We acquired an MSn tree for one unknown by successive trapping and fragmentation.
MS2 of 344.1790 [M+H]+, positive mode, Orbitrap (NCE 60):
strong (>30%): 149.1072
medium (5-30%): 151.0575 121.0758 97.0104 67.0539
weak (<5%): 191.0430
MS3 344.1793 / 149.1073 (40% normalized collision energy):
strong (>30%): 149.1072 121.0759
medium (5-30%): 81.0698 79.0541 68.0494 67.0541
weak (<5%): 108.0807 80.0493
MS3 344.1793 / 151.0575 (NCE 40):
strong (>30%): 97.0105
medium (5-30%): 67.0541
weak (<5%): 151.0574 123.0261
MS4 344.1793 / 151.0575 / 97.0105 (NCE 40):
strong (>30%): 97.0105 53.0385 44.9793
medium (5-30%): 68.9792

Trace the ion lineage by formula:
C19H26N3OS+, minus C10H13NOS gives C9H13N2+
C19H26N3OS+, minus C10H15N3O gives C9H11S+, minus C4H6 gives C5H5S+
- Elemental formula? C19H25N3OS
- Proposed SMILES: C1CCCc2c(CNC(=O)C3(c4cccs4)CCCC3)nn(C)c21
